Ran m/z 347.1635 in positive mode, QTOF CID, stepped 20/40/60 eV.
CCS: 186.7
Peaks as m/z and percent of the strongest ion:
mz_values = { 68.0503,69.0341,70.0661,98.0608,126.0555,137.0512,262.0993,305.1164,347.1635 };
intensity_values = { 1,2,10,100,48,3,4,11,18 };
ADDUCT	[M+H]+
FORMULA	C16H19FN6O2
SMILES	CC(C)n1nnnc1-c1ccc(NC(=O)CN2CCCC2=O)cc1F
